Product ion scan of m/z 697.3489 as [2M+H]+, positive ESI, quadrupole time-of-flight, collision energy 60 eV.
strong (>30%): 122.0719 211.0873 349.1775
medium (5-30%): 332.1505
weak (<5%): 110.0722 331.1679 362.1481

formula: C19H20N6O
smiles: O=C(NCc1nnc2n1CCC2)c1cc(C2CC2)nn1-c1ccccc1
